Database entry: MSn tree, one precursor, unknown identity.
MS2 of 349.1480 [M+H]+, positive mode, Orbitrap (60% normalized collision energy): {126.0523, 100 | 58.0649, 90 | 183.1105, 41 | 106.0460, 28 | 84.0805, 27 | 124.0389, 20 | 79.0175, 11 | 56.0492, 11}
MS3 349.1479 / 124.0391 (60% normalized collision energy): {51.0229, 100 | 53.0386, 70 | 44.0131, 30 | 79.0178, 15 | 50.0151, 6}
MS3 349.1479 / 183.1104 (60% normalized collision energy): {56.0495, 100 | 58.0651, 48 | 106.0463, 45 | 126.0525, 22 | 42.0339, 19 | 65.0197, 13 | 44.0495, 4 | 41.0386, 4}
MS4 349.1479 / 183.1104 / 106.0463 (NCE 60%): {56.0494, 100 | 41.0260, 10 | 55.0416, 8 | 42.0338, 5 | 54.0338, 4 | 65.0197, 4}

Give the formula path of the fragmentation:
C14H20F3N4O3+, minus C8H14F3N3O gives C6H6NO2+
C14H20F3N4O3+, minus C7H6N2O3 gives C7H14F3N2+, minus C3H8FN gives C4H6F2N+
Formula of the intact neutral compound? C14H19F3N4O3. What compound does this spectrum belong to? N-[(5-carbamoylfuran-2-yl)methyl]-3-methyl-4-(2,2,2-trifluoroethyl)piperazine-1-carboxamide. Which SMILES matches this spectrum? CC1CN(C(=O)NCc2ccc(C(N)=O)o2)CCN1CC(F)(F)F.
